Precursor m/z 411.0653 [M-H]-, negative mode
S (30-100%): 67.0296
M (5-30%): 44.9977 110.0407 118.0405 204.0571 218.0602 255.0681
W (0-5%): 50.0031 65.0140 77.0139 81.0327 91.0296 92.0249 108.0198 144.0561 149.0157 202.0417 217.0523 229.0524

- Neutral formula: C20H14ClFN4O3
- Parent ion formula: C20H13ClFN4O3-
- What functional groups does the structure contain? carboxylic acid; amide; benzene ring; pyrazole; aryl fluoride; aryl chloride
- Name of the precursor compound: 7-(4-CHLOROPHENYL)-3-[(4-FLUOROPHENYL)CARBAMOYL]-4H,7H-PYRAZOLO[1,5-A]PYRIMIDINE-5-CARBOXYLIC ACID
- Which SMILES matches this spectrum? O=C(O)C1=CC(c2ccc(Cl)cc2)n2ncc(C(=O)Nc3ccc(F)cc3)c2N1
- Instrument: Orbitrap ID-X
- Collision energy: 60% (normalized)
